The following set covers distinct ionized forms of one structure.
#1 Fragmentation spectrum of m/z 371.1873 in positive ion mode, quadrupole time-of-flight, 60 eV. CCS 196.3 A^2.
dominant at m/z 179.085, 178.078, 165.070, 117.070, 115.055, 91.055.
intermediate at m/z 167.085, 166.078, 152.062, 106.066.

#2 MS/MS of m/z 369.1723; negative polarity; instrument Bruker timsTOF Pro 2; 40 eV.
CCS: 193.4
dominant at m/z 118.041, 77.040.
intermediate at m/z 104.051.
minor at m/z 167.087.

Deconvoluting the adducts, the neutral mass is 370.1800 from 371.1873 as [M+H]+, 370.1796 from 369.1723 as [M-H]-.
FORMULA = C23H22N4O
FRAGMENTS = from the [M+H]+ precursor, 179.085 C14H11+; 165.070 C13H9+; 117.070 C9H9+; 115.055 C9H7+; 91.055 C7H7+
SMILES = O=C(Cn1nnc2ccccc21)NCCC(c1ccccc1)c1ccccc1
